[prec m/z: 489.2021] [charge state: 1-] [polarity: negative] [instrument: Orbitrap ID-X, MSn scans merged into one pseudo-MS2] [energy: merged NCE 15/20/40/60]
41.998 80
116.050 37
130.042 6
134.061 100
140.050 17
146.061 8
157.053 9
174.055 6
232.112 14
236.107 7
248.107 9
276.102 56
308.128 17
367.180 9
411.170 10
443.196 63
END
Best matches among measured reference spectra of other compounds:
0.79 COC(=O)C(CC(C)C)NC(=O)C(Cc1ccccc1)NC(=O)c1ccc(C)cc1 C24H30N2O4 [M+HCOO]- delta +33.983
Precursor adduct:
[M+HCOO]-
Possible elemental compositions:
C16H30F2N4O8 (+1.6 ppm), C27H28N2O4 (-2.3 ppm), C21H33ClN2O6 (+2.7 ppm), C17H37N2O7PS (-4.5 ppm), C22H31ClF6 (+4.6 ppm); 81 CHNOPSFCl formulas within 5 ppm
Proposed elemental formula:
C27H28N2O4
What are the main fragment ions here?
443.196 C27H27N2O4-; 134.061 C8H8NO-; 41.998 CNO-
So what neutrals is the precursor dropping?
CH2O2 (formic acid from the adduct) to 443.196
Hallmark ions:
41.998 = cyanate
Assigned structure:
COC(=O)C(Cc1ccccc1)NC(=O)C(Cc1ccccc1)NC(=O)c1ccc(C)cc1
